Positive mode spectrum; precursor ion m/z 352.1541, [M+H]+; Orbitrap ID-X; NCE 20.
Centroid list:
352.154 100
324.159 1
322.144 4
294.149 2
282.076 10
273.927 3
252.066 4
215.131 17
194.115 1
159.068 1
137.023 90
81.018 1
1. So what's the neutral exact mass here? 351.1471
2. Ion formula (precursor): C21H22NO4+
3. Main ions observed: 322.144 C20H20NO3+; 282.076 C16H12NO4+; 252.066 C15H10NO3+; 215.131 C14H17NO+; 137.023 C7H5O3+
4. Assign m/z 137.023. C7H5O3+
5. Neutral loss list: CH2O (formaldehyde) to 322.144
6. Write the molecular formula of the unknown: C21H21NO4
7. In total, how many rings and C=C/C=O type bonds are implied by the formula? 12
8. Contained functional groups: lactam, benzene ring
9. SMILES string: O=C1N(CCCCC)c2ccccc2C12COc1cc3c(cc12)OCO3
